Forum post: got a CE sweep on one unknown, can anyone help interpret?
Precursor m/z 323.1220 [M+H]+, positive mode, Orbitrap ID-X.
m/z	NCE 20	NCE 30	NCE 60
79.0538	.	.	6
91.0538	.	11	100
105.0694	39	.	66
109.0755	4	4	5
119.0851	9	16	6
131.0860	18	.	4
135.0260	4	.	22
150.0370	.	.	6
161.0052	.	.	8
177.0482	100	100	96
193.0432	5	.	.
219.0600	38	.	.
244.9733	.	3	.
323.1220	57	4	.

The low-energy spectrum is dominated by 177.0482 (C9H9N2S+), the high-energy spectrum by 91.0538 (C7H7+).
{"fragments": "219.0600 C11H11N2OS+, 177.0482 C9H9N2S+, 135.0260 C8H7S+, 131.0860 C10H11+, 119.0851 C9H11+, 105.0694 C8H9+, 91.0538 C7H7+", "formula": "C19H18N2OS", "name": "N'-(3-phenylbutylidene)-1-benzothiophene-3-carbohydrazide", "smiles": "CC(CC=NNC(=O)c1csc2ccccc12)c1ccccc1"}
